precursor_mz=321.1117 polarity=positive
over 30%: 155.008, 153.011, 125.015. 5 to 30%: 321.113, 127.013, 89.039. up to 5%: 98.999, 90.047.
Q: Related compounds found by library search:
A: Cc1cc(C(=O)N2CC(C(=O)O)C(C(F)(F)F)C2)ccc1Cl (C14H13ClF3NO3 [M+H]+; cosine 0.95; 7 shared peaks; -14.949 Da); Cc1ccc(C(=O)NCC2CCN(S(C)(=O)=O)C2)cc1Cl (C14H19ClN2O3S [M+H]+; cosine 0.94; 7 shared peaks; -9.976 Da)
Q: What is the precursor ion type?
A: [M+H]+
Q: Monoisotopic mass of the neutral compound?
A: 320.1040
Q: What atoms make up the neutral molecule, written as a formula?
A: C15H17ClN4O2
Q: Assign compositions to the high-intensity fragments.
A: 153.011 C8H6ClO+, 125.015 C7H6Cl+, 89.039 C7H5+
Q: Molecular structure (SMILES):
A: C1C(c2nc(=O)[nH][nH]2)CCCN1C(=O)c1ccc(C)cc1Cl
Q: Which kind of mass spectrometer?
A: Bruker timsTOF Pro 2
Q: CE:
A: 20/40/60 eV combined
Q: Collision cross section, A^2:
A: 171.1
